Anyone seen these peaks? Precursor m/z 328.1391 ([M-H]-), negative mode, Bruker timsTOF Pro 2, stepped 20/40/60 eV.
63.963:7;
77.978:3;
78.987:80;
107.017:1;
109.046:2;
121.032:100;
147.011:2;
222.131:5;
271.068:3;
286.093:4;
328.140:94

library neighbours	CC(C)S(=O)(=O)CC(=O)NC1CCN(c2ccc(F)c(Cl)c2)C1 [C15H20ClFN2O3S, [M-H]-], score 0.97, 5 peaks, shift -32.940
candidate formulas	C16H24FNO3S (+0.9 ppm), C11H20ClN9O (-4.7 ppm), C13H23ClF3N3O (-5.5 ppm), C9H21F2N7O2S (+5.5 ppm), C16H19N5O3 (-7.3 ppm); 40 CHNOPSFCl formulas within 10 ppm
formula	C16H24FNO3S
precursor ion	C16H23FNO3S-
fragments	121.032 C4H9O2S-; 78.987 CH3O2S-; 63.963 O2S-
smiles	CC(C)S(=O)(=O)CC(=O)NC(c1cccc(F)c1)C(C)(C)C
name	N-[1-(3-fluorophenyl)-2,2-dimethylpropyl]-2-(propane-2-sulfonyl)acetamide
